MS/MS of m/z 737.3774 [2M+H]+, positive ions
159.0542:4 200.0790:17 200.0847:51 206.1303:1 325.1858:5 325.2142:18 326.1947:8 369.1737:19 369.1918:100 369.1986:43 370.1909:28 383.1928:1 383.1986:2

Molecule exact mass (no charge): 368.1848
What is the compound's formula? C20H24N4O3
Top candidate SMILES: Cc1nc(C)n(-c2ccc(C(=O)N3C(C(=O)O)CC4CCCCC43)cc2)n1
Which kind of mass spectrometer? Bruker timsTOF Pro 2
Energy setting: 60 eV
Collision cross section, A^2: 278.0
